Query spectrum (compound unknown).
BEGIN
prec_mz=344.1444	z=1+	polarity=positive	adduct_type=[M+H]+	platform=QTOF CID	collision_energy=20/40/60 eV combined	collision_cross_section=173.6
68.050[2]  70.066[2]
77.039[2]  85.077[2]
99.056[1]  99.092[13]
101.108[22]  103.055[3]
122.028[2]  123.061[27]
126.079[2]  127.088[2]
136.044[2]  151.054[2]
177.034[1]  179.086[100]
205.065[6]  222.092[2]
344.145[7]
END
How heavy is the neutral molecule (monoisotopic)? 343.1366
Which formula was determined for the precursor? C15H23FN3O3S+
Which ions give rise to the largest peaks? 123.061 C8H8F+, 101.108 C5H13N2+, 99.092 C5H11N2+
Seeing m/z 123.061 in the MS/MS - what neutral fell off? C7H15N3O3S
Which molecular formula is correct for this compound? C15H22FN3O3S
Unsaturation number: 6
List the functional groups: sulfonamide, urea, benzene ring, aryl fluoride
Write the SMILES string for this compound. Cc1ccc(CNC(=O)N2CCCN(S(C)(=O)=O)CC2)cc1F
Q: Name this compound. N-[(3-fluoro-4-methylphenyl)methyl]-4-methanesulfonyl-1,4-diazepane-1-carboxamide
